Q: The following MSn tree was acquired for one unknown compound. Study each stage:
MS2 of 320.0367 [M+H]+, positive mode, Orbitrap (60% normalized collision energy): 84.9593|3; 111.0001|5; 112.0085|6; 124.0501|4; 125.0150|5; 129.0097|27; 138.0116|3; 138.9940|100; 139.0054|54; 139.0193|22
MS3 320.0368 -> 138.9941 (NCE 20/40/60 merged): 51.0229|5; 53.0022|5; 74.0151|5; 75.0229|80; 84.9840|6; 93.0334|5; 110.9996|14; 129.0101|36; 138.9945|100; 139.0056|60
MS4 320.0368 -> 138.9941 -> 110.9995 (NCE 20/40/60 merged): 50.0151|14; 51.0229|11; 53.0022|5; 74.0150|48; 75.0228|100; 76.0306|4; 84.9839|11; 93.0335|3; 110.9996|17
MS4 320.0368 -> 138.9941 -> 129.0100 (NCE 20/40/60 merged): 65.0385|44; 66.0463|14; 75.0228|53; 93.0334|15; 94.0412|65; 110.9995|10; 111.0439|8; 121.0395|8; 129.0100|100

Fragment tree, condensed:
C13H11ClN5OS+ -(C6H7N5S)-> C7H4ClO+ -(CO)-> C6H4Cl+
formula: C13H10ClN5OS
smiles: Cn1nnc2c(SCC(=O)c3ccc(Cl)cc3)ncnc21
